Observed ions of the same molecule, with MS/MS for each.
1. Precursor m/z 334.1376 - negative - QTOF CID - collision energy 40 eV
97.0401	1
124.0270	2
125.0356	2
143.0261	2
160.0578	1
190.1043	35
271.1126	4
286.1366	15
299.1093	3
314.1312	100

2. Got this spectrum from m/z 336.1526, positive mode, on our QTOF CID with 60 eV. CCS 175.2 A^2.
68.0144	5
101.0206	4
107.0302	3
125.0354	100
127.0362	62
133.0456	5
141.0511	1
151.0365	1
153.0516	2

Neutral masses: 335.1449 from 334.1376 as [M-H]-, 335.1453 from 336.1526 as [M+H]+.
Composition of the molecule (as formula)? C17H19F2N3O2
Assigned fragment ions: from the [M-H]- precursor, 314.1312 C17H17FN3O2-; 299.1093 C16H14FN3O2-; 286.1366 C16H17FN3O-; 190.1043 C12H13FN-
Which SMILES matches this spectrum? Cn1nc(C(=O)NCC2(c3c(F)cccc3F)CCCC2)cc1O
